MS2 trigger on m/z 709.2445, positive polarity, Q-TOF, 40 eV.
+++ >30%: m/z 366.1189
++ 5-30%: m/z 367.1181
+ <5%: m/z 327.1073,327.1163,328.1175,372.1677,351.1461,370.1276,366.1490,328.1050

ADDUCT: [2M+Na]+
FORMULA: C16H17N5O4
